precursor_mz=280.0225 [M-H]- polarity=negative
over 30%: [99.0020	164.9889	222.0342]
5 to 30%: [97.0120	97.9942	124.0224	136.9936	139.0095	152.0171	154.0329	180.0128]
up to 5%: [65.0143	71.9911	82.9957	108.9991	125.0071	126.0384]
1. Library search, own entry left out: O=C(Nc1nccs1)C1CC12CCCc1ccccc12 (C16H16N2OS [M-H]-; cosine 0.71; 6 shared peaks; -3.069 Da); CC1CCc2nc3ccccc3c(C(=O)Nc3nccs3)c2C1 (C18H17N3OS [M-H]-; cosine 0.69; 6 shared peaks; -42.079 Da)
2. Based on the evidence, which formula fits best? C11H11N3O2S2
3. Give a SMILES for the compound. CN(CC(=O)Nc1nccs1)C(=O)c1ccsc1
4. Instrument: Bruker timsTOF Pro 2
5. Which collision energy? 40 eV
6. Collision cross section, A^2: 162.3
